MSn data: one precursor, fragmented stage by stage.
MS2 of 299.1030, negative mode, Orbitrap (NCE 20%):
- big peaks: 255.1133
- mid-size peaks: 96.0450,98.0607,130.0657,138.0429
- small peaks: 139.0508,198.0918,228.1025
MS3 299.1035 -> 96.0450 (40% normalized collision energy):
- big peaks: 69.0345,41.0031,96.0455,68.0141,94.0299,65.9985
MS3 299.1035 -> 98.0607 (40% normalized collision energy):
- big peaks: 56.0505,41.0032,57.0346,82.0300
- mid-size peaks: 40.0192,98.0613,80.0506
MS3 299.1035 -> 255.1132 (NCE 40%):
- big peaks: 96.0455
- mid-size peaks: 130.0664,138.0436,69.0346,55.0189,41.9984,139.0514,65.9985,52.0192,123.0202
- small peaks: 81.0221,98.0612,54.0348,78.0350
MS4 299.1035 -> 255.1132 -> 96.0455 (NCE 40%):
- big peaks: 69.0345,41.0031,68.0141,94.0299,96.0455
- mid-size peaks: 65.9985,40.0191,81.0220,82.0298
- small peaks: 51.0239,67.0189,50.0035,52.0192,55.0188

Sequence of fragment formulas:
C16H15N2O4- -(C11H9NO3)-> C5H6NO-
C16H15N2O4- -(C11H7NO3)-> C5H8NO-
C16H15N2O4- -(CO2)-> C15H15N2O2- -(C10H9NO)-> C5H6NO-
{"adduct": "[M-H]-", "formula": "C16H16N2O4", "smiles": "Cc1noc(C)c1C(=O)NC1(C(=O)O)CCc2ccccc21"}
